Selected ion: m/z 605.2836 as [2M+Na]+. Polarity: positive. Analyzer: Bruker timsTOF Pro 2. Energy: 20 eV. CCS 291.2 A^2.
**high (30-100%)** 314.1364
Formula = C16H21NO4
Fragments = 314.1364 C16H21NNaO4+
